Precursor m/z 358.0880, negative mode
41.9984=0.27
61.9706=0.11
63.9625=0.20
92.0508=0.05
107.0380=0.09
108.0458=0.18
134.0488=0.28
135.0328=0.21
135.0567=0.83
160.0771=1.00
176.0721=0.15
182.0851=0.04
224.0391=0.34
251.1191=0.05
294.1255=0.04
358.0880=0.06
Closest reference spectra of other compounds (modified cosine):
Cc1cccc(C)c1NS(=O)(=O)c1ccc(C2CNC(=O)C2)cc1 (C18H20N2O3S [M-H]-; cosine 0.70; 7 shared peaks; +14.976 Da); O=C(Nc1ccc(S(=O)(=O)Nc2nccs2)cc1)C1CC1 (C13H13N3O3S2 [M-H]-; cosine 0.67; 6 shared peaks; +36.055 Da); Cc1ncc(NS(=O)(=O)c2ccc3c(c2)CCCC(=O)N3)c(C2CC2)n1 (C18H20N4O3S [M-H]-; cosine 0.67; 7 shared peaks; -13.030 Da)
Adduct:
[M-H]-
MolecularFormula:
C17H17N3O4S
Informative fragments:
41.9984 = cyanate
Proposed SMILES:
O=C1CCCN1c1ccc(S(=O)(=O)Nc2cnc3c(c2)CCO3)cc1
Which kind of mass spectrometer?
Orbitrap ID-X
Which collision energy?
60% (normalized)
